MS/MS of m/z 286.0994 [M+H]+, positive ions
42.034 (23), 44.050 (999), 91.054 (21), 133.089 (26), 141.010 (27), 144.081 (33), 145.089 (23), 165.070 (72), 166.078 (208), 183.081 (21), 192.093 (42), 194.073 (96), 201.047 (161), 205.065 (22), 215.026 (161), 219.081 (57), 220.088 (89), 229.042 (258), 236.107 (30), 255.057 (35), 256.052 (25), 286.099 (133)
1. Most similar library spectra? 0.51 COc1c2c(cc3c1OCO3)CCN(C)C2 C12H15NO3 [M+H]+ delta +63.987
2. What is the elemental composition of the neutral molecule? C17H16ClNO
3. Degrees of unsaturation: 10
4. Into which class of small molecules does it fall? Dibenzoxepines
5. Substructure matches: tertiary amine, benzene ring, pyrrolidine, aryl chloride
6. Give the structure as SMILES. c12ccc(Cl)cc1C1CN(C)CC1c1ccccc1O2
7. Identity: Asenapine
8. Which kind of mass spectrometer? Orbitrap ID-X
9. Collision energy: NCE 45%
